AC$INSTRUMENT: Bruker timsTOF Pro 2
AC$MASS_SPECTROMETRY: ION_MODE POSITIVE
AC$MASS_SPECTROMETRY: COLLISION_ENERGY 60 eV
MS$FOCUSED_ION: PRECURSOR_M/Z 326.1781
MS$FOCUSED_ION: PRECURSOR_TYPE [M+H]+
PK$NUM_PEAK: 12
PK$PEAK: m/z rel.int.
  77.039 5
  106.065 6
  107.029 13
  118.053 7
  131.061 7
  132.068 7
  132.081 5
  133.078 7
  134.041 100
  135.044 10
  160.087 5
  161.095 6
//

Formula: C18H20FN5
Smiles: CN(C)c1ccc(C2CCCN2Cc2cc(F)ccc2C#N)nn1
